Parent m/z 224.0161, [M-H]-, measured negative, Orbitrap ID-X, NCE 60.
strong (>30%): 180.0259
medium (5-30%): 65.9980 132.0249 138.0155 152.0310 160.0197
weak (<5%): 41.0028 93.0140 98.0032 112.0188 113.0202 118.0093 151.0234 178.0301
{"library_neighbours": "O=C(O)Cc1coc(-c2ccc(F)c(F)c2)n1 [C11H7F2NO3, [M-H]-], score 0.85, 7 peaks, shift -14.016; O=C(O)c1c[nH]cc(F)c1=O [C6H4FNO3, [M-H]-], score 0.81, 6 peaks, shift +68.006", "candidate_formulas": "C6H4FN7S (+0.4 ppm), C10H5F2NO3 (-1.7 ppm), C7H12ClNO3S (+3.3 ppm), C6H12NO4PS (+4.0 ppm); 9 CHNOPSFCl formulas within 5 ppm", "formula": "C10H5F2NO3", "fragments": "180.0259 C9H4F2NO-, 160.0197 C9H3FNO-, 152.0310 C8H4F2N-, 132.0249 C8H3FN-", "neutral_losses": "CO2 (carbon dioxide) to 180.0259", "smiles": "O=C(O)c1c[nH]c2cc(F)c(F)cc2c1=O"}
